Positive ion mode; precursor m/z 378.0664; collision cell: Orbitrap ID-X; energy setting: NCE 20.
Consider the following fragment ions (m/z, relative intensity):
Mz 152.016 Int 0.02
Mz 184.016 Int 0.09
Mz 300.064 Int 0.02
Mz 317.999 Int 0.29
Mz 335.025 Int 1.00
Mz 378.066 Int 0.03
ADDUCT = [M+H]+
FORMULA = C17H16ClN3O3S
GROUPS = lactam, tertiary amine, aniline nitrogen, benzene ring, thiophene, aryl chloride
SMILES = CN1CCc2c(sc3c2C(=O)NC(c2cc4c(cc2Cl)OCO4)N3)C1
